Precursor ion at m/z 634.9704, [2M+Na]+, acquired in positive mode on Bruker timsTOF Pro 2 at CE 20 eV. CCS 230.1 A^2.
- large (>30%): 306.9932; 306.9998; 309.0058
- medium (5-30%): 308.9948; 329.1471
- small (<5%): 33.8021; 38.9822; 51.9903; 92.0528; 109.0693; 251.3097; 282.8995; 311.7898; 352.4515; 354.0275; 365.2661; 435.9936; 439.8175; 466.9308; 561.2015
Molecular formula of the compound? C10H11ClN2O3S2. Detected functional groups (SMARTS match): sulfonamide; thiophene; aryl chloride. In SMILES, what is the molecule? CC(C)c1cc(NS(=O)(=O)c2ccc(Cl)s2)no1.
